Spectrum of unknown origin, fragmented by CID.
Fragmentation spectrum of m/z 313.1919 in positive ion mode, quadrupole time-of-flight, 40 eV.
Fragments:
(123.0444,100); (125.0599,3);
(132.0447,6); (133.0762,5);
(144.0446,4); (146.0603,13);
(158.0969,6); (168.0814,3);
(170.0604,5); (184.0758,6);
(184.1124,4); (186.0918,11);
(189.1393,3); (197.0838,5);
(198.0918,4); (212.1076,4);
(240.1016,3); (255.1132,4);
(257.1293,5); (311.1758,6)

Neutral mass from [M+H]+: 313.1919 - 1.0073 = 312.1846 Da.
At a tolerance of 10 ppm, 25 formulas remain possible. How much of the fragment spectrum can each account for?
C16H25FN2O3 -1.0 ppm, 56%
C17H29O3P -2.6 ppm, 51%
C19H24N2O2 +2.7 ppm, 98%
C16H28N2O2S -8.1 ppm, 56%
Taking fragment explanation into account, C19H24N2O2 ranks highest (+2.7 ppm; RDBE 9).
Working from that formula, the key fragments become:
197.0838 C13H11NO+, loss of C6H14NO
186.0918 C12H12NO+, loss of C7H13NO
184.0758 C12H10NO+, loss of C7H15NO
170.0604 C11H8NO+, loss of C8H17NO
158.0969 C11H12N+, loss of C8H13NO2
146.0603 C9H8NO+, loss of C10H17NO
133.0762 C8H9N2+, loss of C11H16O2
132.0447 C8H6NO+, loss of C11H19NO
123.0444 C7H7O2+, loss of C12H18N2
The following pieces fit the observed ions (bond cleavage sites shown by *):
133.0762 *Nc1cccc2c1CN(*)C2
123.0444 *C(=O)c1c(C)coc1C
Verdict: 2,4-dimethyl-N-[2-(2-methylpropyl)-2,3-dihydro-1H-isoindol-4-yl]furan-3-carboxamide, formula C19H24N2O2, SMILES Cc1coc(C)c1C(=O)Nc1cccc2c1CN(CC(C)C)C2.
